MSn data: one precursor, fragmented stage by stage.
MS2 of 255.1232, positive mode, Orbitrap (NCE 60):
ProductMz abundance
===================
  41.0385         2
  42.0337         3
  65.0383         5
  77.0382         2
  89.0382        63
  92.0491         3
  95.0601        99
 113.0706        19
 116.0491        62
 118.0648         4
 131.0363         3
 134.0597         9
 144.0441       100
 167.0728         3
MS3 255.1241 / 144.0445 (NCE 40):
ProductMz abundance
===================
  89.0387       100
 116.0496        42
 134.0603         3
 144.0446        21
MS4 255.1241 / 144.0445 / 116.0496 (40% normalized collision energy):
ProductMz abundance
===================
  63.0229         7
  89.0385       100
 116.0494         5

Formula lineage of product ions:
C14H15N4O+, minus C5H9N3 gives C9H6NO+, minus CO gives C8H6N+
Selected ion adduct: [M+H]+. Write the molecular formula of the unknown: C14H14N4O. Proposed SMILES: Cc1cc(CNC(=O)c2cc3ccccc3[nH]2)n[nH]1.
